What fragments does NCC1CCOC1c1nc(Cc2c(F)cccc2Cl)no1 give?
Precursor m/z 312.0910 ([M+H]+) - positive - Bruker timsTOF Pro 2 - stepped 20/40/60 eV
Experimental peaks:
# S [over 30%]
143.0063 [C7H5ClF+], 295.0647 [C14H13ClFN2O2+], 312.0911 [C14H16ClFN3O2+]
# M [5 to 30%]
71.0493 [C4H7O+], 83.0487 [C5H7O+], 107.0292 [C7H4F+], 162.0593 [C9H7FN2+], 169.0092, 197.0280 [C9H7ClFN2+]
Collision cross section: 165.6
